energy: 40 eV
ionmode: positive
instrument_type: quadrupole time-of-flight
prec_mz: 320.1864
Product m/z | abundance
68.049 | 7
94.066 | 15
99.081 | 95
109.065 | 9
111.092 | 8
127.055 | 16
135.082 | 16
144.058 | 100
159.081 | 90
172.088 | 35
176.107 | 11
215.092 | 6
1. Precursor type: [M+H]+
2. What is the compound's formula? C18H25NO4
3. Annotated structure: COc1cccc(C2CC(O)CN2C(=O)C2OC(C)CC2C)c1
